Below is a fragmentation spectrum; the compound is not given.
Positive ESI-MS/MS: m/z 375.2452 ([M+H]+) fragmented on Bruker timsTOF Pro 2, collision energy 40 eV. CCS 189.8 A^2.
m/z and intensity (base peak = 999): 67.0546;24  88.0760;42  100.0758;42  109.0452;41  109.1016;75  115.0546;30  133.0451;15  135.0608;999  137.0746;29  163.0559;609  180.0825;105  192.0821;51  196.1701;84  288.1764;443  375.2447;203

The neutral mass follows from [M+H]+ as 375.2452 - 1.0073 = 374.2379 Da.
Formula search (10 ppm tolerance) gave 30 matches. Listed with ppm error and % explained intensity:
C22H31FN2O2 +2.6 ppm, 99%
C17H32ClFN6 +4.9 ppm, 50%
C15H28F2N8O +6.7 ppm, 72%
C27H31F -8.2 ppm, 46%
C18H27FN8 +9.8 ppm, 46%
Top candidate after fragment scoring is C22H31FN2O2 at +2.6 ppm with RDBE 8.
Interpreting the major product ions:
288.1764 C18H23FNO+, loss of morpholine (C4H9NO)
196.1701 C12H22NO+, loss of C10H10FNO
192.0821 C11H11FNO+, loss of C11H21NO
180.0825 C10H11FNO+, loss of C12H21NO
163.0559 C10H8FO+, loss of C12H24N2O
135.0608 C9H8F+, loss of C13H24N2O2
109.1016 C8H13+, loss of C14H19FN2O2
100.0758 C5H10NO+, loss of C17H22FNO; methylene-morpholinium
88.0760 C4H10NO+, loss of C18H22FNO
Putative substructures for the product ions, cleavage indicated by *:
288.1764 *CC1(CNC(=O)C2(c3cccc(F)c3)CC2)CCCCC1
196.1701 *CC1(CN2CCOCC2)CCCCC1
192.0821 *CNC(=O)C1(c2cccc(F)c2)CC1
180.0825 *NC(=O)C1(c2cccc(F)c2)CC1
Structure: O=C(NCC1(CN2CCOCC2)CCCCC1)C1(c2cccc(F)c2)CC1 (C22H31FN2O2).
